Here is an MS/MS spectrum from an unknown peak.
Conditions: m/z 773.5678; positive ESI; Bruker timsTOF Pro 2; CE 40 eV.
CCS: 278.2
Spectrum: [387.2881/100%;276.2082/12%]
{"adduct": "[2M+H]+", "formula": "C21H34N6O", "smiles": "CCn1c(C)nnc1CN1CCCC(Cc2nc(C3CCCCCC3)no2)C1"}
